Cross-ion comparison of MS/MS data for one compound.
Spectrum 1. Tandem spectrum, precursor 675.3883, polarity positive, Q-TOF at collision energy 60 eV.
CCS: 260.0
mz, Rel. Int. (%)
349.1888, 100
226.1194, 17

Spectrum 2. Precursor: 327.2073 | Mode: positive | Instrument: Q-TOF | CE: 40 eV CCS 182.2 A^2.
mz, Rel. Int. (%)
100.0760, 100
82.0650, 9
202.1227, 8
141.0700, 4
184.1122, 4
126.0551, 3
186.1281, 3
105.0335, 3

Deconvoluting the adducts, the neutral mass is 326.1995 from 675.3883 as [2M+Na]+; 326.2000 from 327.2073 as [M+H]+.
1. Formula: C20H26N2O2
2. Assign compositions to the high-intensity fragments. from the [M+H]+ precursor, 202.1227 C13H16NO+; 184.1122 C13H14N+; 141.0700 C11H9+; 100.0760 C5H10NO+; 82.0650 C5H8N+
3. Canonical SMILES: O=C(NCC1=CCCC1)N1CCCC2OC(c3ccccc3)CC21
